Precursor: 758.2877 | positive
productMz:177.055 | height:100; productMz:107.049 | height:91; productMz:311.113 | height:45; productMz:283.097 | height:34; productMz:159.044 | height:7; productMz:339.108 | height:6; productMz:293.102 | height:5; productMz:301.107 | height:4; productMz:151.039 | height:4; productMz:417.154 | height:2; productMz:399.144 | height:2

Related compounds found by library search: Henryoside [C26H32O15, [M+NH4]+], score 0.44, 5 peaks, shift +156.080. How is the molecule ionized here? [M+NH4]+. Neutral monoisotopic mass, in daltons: 740.2528. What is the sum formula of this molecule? C34H44O18. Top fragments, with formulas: 311.113 C15H19O7+, 177.055 C10H9O3+, 107.049 C7H7O+. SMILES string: COc1cc(C=CC(=O)OC(C)(C)C(OC2OC(CO)C(O)C(O)C2O)C(=O)OCc2ccc(OC3OC(CO)C(O)C(O)C3O)cc2)ccc1O. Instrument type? Orbitrap ID-X. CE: 15% (normalized).
